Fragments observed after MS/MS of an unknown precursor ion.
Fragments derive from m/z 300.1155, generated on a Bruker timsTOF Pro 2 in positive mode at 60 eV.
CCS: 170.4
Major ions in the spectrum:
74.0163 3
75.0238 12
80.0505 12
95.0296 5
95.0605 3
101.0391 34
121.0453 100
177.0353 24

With [M+H]+ as the ion type, we get M = 300.1155 - 1.0073 = 299.1082.
Taking C16H14FN3O2 from the 33 candidates at 10 ppm (+4.1 ppm error, RDBE 11).
Peak-by-peak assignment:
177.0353 C10H6FO2+, loss of C6H9N3
121.0453 C8H6F+, loss of C8H9N3O2
101.0391 C8H5+, loss of C8H10FN3O2
Fragment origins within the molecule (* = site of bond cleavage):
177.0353 *C(=O)c1cc2c(C)ccc(F)c2o1
Taken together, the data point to 6-(7-fluoro-4-methyl-1-benzofuran-2-carbonyl)-1H,4H,5H,6H,7H-pyrazolo[3,4-c]pyridine (C16H14FN3O2; Cc1ccc(F)c2oc(C(=O)N3CCc4cn[nH]c4C3)cc12).
